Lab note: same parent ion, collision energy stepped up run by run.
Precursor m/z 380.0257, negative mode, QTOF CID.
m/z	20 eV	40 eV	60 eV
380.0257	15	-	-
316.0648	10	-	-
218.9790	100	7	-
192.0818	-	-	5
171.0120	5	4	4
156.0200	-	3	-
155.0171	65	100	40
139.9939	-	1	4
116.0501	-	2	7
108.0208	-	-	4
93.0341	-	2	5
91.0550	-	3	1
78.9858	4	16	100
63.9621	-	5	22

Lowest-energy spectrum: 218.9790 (C7H7O4S2-) on top. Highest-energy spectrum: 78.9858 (CH3O2S-) on top.
Adduct	[M-H]-
Fragments	218.9790 C7H7O4S2-; 155.0171 C7H7O2S-; 78.9858 CH3O2S-; 63.9621 O2S-
Formula	C16H15NO6S2
Smiles	CS(=O)(=O)c1ccccc1S(=O)(=O)N1c2ccccc2CC1C(=O)O
